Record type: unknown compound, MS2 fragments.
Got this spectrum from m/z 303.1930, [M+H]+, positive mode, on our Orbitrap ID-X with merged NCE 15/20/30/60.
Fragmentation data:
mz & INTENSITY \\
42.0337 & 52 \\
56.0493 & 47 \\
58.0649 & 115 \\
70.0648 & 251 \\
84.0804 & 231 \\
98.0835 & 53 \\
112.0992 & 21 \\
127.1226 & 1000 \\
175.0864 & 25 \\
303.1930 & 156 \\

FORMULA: C15H22N6O
SMILES: COc1cccc(-c2cn(CCN3CCN(C)CC3)nn2)n1
